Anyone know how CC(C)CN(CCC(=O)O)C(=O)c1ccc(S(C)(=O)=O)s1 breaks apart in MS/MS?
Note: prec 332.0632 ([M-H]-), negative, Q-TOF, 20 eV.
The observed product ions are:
Big peaks, 30-100%: [160.974 [C5H5O2S2-]]
Mid-size peaks, 5-30%: [260.043 [C10H14NO3S2-] 332.064 [C13H18NO5S2-]]
